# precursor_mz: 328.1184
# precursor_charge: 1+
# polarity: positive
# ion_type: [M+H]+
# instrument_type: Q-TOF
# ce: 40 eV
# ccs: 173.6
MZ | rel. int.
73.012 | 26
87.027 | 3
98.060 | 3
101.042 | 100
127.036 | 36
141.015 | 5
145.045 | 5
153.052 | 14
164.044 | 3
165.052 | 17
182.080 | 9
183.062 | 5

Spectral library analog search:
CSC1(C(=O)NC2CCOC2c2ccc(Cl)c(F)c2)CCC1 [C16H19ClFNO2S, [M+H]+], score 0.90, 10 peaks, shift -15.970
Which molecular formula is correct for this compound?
C16H19F2NO2S
Fragmentation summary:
183.062 C10H9F2O+, 165.052 C10H7F2+, 153.052 C9H7F2+, 145.045 C10H6F+, 141.015 C7H3F2O+, 127.036 C7H5F2+, 101.042 C5H9S+, 73.012 C3H5S+
rdbe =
7
Tentative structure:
Fc1cc(C2OCCC2NC(=O)C2(SC)CCC2)ccc1F
